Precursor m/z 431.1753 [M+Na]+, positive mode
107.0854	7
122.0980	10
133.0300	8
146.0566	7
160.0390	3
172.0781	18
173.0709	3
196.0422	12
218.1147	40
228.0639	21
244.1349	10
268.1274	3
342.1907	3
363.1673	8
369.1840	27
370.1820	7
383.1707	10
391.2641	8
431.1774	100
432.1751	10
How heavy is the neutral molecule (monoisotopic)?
408.1861
Composition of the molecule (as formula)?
C21H26F2N2O4
Main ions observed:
383.1707 C20H25FN2NaO3+, 369.1840 C21H25N2O4+, 363.1673 C20H24N2NaO3+, 218.1147 C11H17NNaO2+, 107.0854 C8H11+
What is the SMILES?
O=C(C1CCCN1C(=O)c1ccccc1OC(F)F)N1CC(C2CCOCC2)C1
Which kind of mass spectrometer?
Bruker timsTOF Pro 2
Energy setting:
40 eV
CCS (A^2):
202.4
